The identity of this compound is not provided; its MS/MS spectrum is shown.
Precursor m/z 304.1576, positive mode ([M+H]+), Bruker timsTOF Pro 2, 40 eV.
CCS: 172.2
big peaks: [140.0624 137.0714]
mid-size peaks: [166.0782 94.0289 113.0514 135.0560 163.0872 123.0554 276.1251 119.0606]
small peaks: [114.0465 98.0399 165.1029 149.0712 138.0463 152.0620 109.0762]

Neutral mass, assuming [M+H]+: 304.1576 - 1.0073 = 303.1503 Da.
Formula: C15H18FN5O, +2.6 ppm, RDBE 9 (one of 21 candidates at 10 ppm).
Explaining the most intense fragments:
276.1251 C13H15FN5O+, loss of ethylene (C2H4)
166.0782 C8H9FN3+, loss of C7H10N2O
163.0872 C9H11N2O+, loss of C6H8FN3
140.0624 C6H7FN3+, loss of C9H12N2O
137.0714 C7H9N2O+, loss of C8H10FN3
135.0560 C7H7N2O+, loss of C8H12FN3
123.0554 C6H7N2O+, loss of C9H12FN3
119.0606 C7H7N2+, loss of C8H12FN3O
94.0289 C5H4NO+, loss of C10H15FN4
These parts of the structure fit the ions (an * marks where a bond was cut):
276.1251 *Oc1cccc(N2CCN(c3ncc(F)cn3)CC2)n1
166.0782 *CCN(CC*)c1ncc(F)cn1
137.0714 *N(*)c1cccc(OCC)n1
135.0560 *N(*)c1cccc(OCC)n1
The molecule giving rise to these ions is C(C)Oc1cccc(N2CCN(c3ncc(F)cn3)CC2)n1 (C15H18FN5O).
